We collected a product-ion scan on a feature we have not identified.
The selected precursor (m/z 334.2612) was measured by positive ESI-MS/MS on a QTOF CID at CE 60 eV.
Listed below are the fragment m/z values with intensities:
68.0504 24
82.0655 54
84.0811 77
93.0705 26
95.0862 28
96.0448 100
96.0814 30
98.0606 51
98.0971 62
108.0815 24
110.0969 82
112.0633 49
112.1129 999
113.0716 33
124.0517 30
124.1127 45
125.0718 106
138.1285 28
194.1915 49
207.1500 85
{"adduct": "[M+H]+", "formula": "C18H31N5O", "name": "2-(1-methyl-1H-1,2,3-triazol-5-yl)-1-{4-[2-(2-methylpiperidin-1-yl)ethyl]piperidin-1-yl}ethan-1-one", "smiles": "CC1CCCCN1CCC1CCN(C(=O)Cc2cnnn2C)CC1"}
